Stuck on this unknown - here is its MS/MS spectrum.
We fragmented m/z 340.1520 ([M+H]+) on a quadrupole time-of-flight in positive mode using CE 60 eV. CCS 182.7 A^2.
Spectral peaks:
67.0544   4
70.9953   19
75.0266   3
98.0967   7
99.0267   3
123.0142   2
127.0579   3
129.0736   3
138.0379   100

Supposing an [M+H]+ ion, M works out to 340.1520 - 1.0073 = 339.1447 Da.
Taking C16H25N3OS2 from the 48 candidates at 10 ppm (+2.4 ppm error, RDBE 6).
Fragment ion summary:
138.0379 C7H8NS+, loss of C9H18N2OS
99.0267 C5H7S+, loss of C11H19N3OS
98.0967 C6H12N+, loss of C10H14N2OS2
70.9953 C3H3S+, loss of C13H23N3OS
67.0544 C5H7+, loss of C11H19N3OS2
Substructure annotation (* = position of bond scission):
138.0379 *Cc1csc(C2CC2)n1
99.0267 *SC1CCC(*)C1
98.0967 *C1CCC(N(*)C)C1
70.9953 *C(*)SCC
The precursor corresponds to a C16H25N3OS2 species with structure C1CC1c1nc(CNC(=O)N(C)C2CCC(SCC)C2)cs1.
